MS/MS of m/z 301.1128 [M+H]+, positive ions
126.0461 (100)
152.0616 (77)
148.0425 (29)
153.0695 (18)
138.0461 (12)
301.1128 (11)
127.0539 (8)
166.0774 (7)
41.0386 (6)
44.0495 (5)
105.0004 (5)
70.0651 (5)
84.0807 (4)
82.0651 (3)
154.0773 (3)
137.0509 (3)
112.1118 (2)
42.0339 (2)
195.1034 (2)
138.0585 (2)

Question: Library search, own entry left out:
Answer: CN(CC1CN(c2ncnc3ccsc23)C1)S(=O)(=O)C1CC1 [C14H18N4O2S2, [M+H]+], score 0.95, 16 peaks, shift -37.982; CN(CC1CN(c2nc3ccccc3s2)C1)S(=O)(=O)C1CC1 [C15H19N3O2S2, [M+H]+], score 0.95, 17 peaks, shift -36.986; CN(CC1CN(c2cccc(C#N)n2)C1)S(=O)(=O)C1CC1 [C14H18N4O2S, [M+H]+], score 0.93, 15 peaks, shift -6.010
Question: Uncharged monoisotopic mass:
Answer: 300.1056
Question: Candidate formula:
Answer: C12H17FN4O2S
Question: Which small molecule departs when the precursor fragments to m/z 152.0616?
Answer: C5H11NO2S
Question: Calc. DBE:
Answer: 6
Question: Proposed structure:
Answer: CN(CC1CN(c2ncncc2F)C1)S(=O)(=O)C1CC1
Question: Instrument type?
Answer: Orbitrap ID-X
Question: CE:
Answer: 45% (normalized)
